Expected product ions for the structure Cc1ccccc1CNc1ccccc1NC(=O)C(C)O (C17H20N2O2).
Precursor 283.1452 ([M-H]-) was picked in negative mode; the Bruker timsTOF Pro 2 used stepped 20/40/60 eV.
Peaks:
ABUNDANT [30-100%] at m/z 283.1458 [C17H19N2O2-] / 107.0614 [C6H7N2-] / 211.1239 [C14H15N2-] / 133.0411 [C7H5N2O-] / 117.0463 [C7H5N2-] / 106.0534 [C6H6N2-].
CCS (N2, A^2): 171.7
